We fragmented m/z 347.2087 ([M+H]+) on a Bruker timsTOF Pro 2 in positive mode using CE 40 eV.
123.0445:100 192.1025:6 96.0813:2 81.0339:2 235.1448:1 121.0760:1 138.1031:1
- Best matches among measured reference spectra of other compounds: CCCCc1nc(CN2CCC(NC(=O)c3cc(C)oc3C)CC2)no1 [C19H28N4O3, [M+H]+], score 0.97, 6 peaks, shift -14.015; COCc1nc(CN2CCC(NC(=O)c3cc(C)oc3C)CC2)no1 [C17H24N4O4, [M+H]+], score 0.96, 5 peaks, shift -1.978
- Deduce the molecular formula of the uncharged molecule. C18H26N4O3
- State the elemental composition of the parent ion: C18H27N4O3+
- Unsaturation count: 8
- What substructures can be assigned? amide; tertiary amine; piperidine; furan
- Structure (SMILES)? Cc1cc(C(=O)NC2CCN(Cc3noc(C(C)C)n3)CC2)c(C)o1
- Proposed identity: 2,5-dimethyl-N-(1-{[5-(propan-2-yl)-1,2,4-oxadiazol-3-yl]methyl}piperidin-4-yl)furan-3-carboxamide
